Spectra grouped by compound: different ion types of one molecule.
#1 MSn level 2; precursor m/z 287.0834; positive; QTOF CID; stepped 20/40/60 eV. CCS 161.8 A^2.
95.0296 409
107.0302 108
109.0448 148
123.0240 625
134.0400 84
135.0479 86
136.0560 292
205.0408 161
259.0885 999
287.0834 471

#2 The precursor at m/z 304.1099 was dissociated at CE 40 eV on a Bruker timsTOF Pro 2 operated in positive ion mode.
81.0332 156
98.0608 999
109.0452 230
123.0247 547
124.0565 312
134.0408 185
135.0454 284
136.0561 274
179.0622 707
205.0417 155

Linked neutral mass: 303.1027 from 287.0834 as [M+H-NH3]+, 303.1026 from 304.1099 as [M+H]+
formula: C15H14FN3O3
fragments: from the [M+H]+ precursor, 179.0622 C9H8FN2O+, 136.0561 C8H7FN+, 134.0408 C8H5FN+, 109.0452 C7H6F+, 98.0608 C5H8NO+
smiles: NC(=O)C1CCC1C(=O)Nc1cc(-c2cccc(F)c2)on1
